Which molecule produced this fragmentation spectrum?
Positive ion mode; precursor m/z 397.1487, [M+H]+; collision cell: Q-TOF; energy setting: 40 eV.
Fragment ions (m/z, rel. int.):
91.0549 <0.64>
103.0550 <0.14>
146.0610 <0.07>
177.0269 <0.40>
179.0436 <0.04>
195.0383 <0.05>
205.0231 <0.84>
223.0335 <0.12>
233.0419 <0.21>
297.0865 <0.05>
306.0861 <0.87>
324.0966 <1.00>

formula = C18H19F3N4O3
smiles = CN(C)C(=O)C(Cc1ccccc1)NC(=O)c1ccc(OCC(F)(F)F)nn1
